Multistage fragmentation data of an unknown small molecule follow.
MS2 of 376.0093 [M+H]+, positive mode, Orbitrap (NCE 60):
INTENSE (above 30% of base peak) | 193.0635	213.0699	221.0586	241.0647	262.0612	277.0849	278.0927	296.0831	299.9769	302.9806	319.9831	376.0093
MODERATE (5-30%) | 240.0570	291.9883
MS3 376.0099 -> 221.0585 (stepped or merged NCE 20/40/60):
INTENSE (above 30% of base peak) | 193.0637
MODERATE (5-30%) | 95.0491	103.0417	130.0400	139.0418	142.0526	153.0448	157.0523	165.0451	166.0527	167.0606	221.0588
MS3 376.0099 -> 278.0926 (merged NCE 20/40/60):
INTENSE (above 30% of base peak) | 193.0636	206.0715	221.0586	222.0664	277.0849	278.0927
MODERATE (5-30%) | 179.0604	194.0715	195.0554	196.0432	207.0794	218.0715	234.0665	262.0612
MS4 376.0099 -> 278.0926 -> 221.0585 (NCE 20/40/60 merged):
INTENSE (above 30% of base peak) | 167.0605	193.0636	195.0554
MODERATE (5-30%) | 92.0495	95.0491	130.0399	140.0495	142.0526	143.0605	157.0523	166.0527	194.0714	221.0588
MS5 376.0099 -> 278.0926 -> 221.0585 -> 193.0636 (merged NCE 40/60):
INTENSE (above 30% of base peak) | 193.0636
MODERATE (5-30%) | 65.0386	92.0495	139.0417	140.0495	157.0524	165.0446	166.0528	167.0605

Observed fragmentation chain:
C16H12BrFN3O2+ -(BrF)-> C16H12N3O2+
1. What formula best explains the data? C16H11BrFN3O2
2. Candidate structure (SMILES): Fc1c(Br)cccc1Nc1ncnc2cc3c(cc12)OCCO3
